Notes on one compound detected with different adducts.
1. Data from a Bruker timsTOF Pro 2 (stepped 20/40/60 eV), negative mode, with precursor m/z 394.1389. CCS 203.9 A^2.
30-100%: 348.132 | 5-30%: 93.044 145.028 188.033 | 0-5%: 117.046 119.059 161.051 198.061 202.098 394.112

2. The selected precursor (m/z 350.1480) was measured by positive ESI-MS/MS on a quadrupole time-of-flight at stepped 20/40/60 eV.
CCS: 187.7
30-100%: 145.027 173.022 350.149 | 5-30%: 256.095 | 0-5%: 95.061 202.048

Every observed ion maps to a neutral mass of 349.1407 from 394.1389 as [M+HCOO]-; 349.1407 from 350.1480 as [M+H]+.
{"formula": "C18H18F3N3O", "fragments": "from the [M+HCOO]- precursor, 348.132 C18H17F3N3O-; 188.033 C8H5F3NO-; 145.028 C7H4F3-; 119.059 C7H7N2-; 93.044 C5H5N2-", "smiles": "O=C(c1ccc(C(F)(F)F)cc1)N1CCC(Nc2cccnc2)CC1"}
